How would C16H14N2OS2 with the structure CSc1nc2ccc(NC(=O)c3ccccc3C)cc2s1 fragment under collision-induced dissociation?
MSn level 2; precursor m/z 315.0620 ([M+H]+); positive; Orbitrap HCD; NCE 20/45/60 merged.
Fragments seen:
high at m/z 119.0489 [C8H7O+] 315.0620 [C16H15N2OS2+].
mid at m/z 91.0540 [C7H7+] 109.0646 182.9808 198.0043.
low at m/z 180.9889 [C7H5N2S2+].
